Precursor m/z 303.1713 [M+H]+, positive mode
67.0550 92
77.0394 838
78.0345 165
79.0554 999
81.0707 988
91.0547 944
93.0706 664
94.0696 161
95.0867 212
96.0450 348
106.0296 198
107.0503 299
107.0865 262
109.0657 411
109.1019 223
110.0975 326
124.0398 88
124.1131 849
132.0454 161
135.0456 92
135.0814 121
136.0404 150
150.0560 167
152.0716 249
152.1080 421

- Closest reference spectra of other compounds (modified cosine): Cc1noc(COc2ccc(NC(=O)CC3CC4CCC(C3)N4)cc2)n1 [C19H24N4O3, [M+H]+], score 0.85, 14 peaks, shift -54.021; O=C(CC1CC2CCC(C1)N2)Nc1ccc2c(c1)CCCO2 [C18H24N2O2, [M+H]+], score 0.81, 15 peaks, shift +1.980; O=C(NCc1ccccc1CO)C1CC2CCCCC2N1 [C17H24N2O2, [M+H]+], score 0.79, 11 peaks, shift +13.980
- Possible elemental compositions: C10H22N8OS (+1.0 ppm), C8H24FN6O3P (+2.9 ppm), C17H22N2O3 (+3.2 ppm), C17H22F4 (-5.8 ppm); 22 CHNOPSFCl formulas within 10 ppm
- Molecular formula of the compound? C17H22N2O3
- Fragmentation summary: 91.0547 C7H7+; 81.0707 C6H9+; 79.0554 C6H7+
- Functional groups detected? amide, secondary amine, benzene ring, piperidine, pyrrolidine
- Propose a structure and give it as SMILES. O=C(CC1CC2CCC(C1)N2)Nc1cccc2c1OCCO2
- Instrument: Bruker timsTOF Pro 2
- Which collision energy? 60 eV
- CCS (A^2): 178.8
